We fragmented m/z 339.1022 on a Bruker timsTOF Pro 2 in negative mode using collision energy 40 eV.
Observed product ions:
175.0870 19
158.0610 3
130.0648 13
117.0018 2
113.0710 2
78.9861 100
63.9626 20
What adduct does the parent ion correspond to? [M+HCOO]-. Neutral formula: C14H18N2O3S. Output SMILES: S1(=O)(=O)CCC(NC(=O)NC2CCc3ccccc32)C1.
